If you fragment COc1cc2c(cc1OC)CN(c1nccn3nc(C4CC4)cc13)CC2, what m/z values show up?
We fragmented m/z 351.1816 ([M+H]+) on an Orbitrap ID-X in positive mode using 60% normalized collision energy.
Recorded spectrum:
m/e	91.054	103.054	105.070	115.054	117.070	120.056	121.065	131.049	133.065	134.072	145.065	146.073	147.044	147.080	150.068	162.068	165.091	173.082	177.091	187.098
Relative intensity	12	7	8	9	16	17	26	16	11	8	7	100	5	8	20	19	18	7	30	48
